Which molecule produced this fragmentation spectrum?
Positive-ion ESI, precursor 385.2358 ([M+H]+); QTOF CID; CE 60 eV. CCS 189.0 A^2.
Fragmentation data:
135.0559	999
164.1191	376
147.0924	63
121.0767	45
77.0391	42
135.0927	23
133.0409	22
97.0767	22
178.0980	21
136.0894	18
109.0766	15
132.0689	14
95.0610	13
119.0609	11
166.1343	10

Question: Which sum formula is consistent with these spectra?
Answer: C20H28N6O2
Question: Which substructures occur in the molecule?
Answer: amide; tertiary amine; piperidine; morpholine; pyrazole
Question: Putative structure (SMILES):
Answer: O=C(c1n[nH]c2c1CCC2)N1CCCC(c2[nH]ncc2CN2CCOCC2)C1
Question: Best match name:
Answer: 4-{[5-(1-{1H,4H,5H,6H-cyclopenta[c]pyrazole-3-carbonyl}piperidin-3-yl)-1H-pyrazol-4-yl]methyl}morpholine
